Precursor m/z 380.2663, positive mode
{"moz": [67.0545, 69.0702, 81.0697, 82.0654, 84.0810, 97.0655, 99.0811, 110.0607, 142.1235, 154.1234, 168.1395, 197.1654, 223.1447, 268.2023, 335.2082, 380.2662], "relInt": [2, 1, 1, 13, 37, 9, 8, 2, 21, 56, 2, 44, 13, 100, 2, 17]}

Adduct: [M+H]+
Formula: C19H33N5O3
Smiles: C(NC1CCN(C(=O)NCC)CC1)(c1nc(C(C)C)no1)C1CCOCC1
Instrument: Bruker timsTOF Pro 2
Collision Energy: stepped 20/40/60 eV
Ccs: 193.2
